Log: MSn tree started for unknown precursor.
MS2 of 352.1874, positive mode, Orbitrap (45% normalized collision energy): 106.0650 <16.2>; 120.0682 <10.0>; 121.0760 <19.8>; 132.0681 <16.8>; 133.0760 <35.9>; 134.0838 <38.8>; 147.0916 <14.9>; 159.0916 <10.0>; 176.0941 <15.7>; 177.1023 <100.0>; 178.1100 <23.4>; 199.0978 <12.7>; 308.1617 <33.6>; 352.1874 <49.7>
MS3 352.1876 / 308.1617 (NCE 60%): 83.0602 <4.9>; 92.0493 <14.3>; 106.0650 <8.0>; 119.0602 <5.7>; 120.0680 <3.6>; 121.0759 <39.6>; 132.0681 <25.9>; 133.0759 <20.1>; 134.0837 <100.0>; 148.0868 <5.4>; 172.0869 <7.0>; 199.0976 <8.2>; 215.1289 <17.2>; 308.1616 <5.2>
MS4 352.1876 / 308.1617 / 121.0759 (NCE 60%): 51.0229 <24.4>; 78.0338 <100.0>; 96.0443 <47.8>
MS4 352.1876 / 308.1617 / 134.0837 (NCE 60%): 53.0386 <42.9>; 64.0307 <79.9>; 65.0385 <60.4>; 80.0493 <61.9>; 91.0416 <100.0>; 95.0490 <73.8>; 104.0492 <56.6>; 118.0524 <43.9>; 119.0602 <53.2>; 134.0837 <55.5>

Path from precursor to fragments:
C18H22N7O+, minus C2H4O gives C16H18N7+, minus C9H9N5 gives C7H9N2+
C18H22N7O+, minus C2H4O gives C16H18N7+, minus C8H8N5 gives C8H10N2+
Which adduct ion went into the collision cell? [M+H]+. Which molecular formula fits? C18H21N7O. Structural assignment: Cc1cnn(-c2cc(NCc3ccnc(N4CCOCC4)c3)ncn2)c1.
